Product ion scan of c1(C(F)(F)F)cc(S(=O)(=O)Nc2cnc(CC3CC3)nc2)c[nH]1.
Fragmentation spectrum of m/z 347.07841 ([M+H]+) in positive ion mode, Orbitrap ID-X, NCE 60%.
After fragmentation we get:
54.03399 (3%)
81.04488 (19%) [C4H5N2+]
82.05272 (8%)
95.04799 (3%) [C4H5N3+]
95.06065 (5%) [C5H7N2+]
106.04028 (11%) [C5H4N3+]
107.06065 (41%) [C6H7N2+]
108.05588 (100%) [C5H6N3+]
109.06373 (44%)
119.06084 (6%) [C7H7N2+]
120.05615 (4%) [C6H6N3+]
121.06418 (5%)
121.07639 (33%) [C7H9N2+]
122.07183 (18%) [C6H8N3+]
122.08418 (60%) [C7H10N2+]
133.06389 (3%)
134.07168 (86%) [C7H8N3+]
148.08743 (96%) [C8H10N3+]
149.09534 (84%)
150.01662 (7%)
